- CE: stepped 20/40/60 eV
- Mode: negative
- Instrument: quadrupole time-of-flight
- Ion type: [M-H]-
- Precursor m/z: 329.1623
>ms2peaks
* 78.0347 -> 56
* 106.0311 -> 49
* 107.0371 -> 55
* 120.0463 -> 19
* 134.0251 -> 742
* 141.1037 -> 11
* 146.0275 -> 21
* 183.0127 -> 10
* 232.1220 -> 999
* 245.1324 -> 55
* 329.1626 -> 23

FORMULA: C17H22N4O3
GROUPS: amide; secondary amine; benzene ring; pyrrolidine
SMILES: Cc1noc(COc2ccc(NC(=O)CCC3CCNC3)cc2)n1
